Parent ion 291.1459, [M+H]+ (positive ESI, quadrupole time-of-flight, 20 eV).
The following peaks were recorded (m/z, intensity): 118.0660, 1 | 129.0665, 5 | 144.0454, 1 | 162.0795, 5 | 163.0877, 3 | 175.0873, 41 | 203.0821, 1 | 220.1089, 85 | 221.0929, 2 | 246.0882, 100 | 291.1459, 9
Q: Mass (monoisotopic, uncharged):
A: 290.1379
Q: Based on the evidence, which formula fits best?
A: C14H18N4O3
Q: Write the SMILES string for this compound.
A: CCNC(=O)NC(=O)CNc1cccc2c1CN(C)C2=O
